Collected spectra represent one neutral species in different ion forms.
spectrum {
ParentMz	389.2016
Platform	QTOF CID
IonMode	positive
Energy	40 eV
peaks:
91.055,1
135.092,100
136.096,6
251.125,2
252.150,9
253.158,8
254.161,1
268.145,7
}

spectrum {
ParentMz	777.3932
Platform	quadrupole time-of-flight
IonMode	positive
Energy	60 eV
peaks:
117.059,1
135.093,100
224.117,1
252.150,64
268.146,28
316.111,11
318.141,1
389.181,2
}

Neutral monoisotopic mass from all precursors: 388.1943 from 389.2016 as [M+H]+, 388.1930 from 777.3932 as [2M+H]+.
Based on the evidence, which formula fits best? C20H28N4O2S. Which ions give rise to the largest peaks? from the [M+H]+ precursor, 252.150 C16H18N3+, 135.092 C8H11N2+. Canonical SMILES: CCN(CC)S(=O)(=O)c1ccc2c(c1)CCN2Cc1cc2n(n1)CCCC2.
